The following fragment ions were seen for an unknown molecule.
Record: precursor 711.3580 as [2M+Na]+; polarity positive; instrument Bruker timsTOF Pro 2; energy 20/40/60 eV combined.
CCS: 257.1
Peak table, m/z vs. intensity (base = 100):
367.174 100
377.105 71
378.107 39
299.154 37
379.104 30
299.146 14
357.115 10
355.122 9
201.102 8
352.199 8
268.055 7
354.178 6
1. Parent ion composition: C36H48N8NaO6+
2. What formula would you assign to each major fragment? 367.174 C18H24N4NaO3+
3. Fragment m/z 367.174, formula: C18H24N4NaO3+
4. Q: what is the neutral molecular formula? C18H24N4O3
5. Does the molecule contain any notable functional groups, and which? amide; alcohol; benzene ring
6. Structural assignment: C1(CCCC(=O)Nc2ccc(-n3cc(CO)nn3)cc2)CCOCC1
